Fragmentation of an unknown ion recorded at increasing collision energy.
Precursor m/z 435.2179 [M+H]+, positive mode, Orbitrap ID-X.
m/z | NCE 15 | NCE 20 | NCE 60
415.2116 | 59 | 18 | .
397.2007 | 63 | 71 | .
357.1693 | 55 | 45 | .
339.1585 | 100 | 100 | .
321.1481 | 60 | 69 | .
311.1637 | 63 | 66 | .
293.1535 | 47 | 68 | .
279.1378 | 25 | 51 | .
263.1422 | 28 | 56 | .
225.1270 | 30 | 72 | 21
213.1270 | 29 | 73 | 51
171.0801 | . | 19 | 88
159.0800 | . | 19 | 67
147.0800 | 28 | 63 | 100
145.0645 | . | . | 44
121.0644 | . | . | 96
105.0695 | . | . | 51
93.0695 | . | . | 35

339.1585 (C21H23O4+) dominates at low energy and 147.0800 (C10H11O+) at high energy.
{"fragments": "415.2116 C24H31O6+; 397.2007 C24H29O5+; 357.1693 C21H25O5+; 339.1585 C21H23O4+; 321.1481 C21H21O3+; 311.1637 C20H23O3+; 293.1535 C20H21O2+; 279.1378 C19H19O2+", "formula": "C24H31FO6", "class": "Hydroxysteroids", "name": "Triamcinolone acetonide", "smiles": "CC1(C)OC2CC3C4CCC5=CC(=O)C=CC5(C)C4(F)C(O)CC3(C)C2(C(=O)CO)O1"}
